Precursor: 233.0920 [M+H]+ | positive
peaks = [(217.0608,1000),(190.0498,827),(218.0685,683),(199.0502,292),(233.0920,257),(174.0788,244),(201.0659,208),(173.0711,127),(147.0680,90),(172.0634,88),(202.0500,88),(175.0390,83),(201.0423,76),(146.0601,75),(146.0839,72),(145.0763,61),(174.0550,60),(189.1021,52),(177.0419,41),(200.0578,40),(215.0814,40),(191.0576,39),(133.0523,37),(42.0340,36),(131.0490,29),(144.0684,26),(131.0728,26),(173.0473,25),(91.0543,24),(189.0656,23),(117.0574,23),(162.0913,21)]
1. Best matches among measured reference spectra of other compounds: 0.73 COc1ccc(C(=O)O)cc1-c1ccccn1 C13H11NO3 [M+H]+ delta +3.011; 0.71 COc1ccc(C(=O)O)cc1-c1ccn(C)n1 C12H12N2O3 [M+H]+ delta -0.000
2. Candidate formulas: C12H12N2O3 (-0.3 ppm), C8H16F3O2P (+3.1 ppm), C7H13ClN6O (+3.4 ppm), C7H15F3N2OS (-4.3 ppm); 7 CHNOPSFCl formulas within 5 ppm
3. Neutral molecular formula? C12H12N2O3
4. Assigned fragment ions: 218.0685 C11H10N2O3+, 217.0608 C11H9N2O3+, 199.0502 C11H7N2O2+
5. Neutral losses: CH3 (a methyl radical) to 218.0685
6. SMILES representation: Cn1nccc1-c1cc(C(=O)O)ccc1OC
7. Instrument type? Orbitrap ID-X
8. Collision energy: NCE 45%
